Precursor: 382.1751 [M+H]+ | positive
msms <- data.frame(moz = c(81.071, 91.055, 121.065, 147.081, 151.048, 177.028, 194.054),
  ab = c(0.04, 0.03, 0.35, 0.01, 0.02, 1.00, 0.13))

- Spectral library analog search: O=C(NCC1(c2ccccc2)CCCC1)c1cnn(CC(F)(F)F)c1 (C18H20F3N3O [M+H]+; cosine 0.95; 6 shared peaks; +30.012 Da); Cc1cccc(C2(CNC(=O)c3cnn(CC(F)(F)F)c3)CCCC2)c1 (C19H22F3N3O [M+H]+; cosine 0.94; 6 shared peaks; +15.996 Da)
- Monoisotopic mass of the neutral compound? 381.1664
- Formula: C19H22F3N3O2
- Proposed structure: COc1cccc(C2(CNC(=O)c3cnn(CC(F)(F)F)c3)CCCC2)c1
- Which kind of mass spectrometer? Bruker timsTOF Pro 2
- Energy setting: 40 eV
- Collision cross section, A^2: 186.8
